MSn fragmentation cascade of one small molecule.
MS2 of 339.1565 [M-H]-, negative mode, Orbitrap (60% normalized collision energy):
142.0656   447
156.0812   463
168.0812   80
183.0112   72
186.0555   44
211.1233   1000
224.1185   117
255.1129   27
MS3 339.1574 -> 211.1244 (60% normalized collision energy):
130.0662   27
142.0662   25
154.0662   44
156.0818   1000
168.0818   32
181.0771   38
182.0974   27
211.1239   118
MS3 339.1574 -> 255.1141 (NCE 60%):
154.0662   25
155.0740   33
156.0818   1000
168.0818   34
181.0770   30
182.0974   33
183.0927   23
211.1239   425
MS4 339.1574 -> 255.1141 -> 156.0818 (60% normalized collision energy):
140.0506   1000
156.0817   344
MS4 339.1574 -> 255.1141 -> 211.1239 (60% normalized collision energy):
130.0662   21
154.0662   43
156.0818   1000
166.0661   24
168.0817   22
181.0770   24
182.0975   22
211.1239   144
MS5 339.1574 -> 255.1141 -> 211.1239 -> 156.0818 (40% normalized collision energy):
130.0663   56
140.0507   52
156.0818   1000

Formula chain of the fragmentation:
C17H19N6O2- -(C3H4N4O2)-> C14H15N2-
C17H19N6O2- -(C2H4N4)-> C15H15N2O2- -(C4H5NO2)-> C11H10N-
C17H19N6O2- -(C2H4N4)-> C15H15N2O2- -(CO2)-> C14H15N2- -(C3H5N)-> C11H10N-
{"formula": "C17H20N6O2", "smiles": "Cn1nnc(CN2CCC(c3c[nH]c4ccc(C(=O)O)cc34)CC2)n1"}
